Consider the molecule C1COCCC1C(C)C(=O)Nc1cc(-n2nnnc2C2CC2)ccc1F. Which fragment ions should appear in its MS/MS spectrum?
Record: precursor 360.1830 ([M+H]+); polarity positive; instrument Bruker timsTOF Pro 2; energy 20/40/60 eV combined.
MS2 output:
83.0495   71 [C5H7O+]
95.0863   28 [C7H11+]
97.0655   28 [C6H9O+]
113.0969   11 [C7H13O+]
125.0520   11
151.0549   13 [C9H8FO+]
163.0673   9
177.0778   9
190.0781   35
192.0939   100
220.1001   19 [C10H11FN5+]
317.1657   70
360.1836   88 [C18H23FN5O2+]
Ion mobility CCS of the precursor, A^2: 192.3
